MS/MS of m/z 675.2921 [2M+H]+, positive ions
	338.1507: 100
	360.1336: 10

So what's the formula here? C19H19N3O3. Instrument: Bruker timsTOF Pro 2. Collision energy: 20 eV. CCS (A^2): 253.6.
